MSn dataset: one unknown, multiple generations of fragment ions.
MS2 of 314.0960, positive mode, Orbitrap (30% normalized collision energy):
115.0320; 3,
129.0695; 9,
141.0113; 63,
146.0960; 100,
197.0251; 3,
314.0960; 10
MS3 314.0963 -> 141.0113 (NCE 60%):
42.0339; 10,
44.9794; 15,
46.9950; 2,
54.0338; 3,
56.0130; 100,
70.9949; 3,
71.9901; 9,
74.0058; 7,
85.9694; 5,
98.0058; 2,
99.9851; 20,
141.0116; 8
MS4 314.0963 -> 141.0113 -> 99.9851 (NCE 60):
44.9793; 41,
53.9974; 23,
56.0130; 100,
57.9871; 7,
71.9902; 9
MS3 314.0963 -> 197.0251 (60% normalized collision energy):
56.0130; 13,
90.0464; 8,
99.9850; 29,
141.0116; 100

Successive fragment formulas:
C16H16N3O2S+ -(C11H11NO)-> C5H5N2OS+ -(C2H3N)-> C3H2NOS+
C16H16N3O2S+ -(C9H9)-> C7H7N3O2S+
{"adduct": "[M+H]+", "formula": "C16H15N3O2S", "smiles": "Cc1cc(N2C(=O)C3CCC(c4ccccc4)N3C2=O)sn1"}
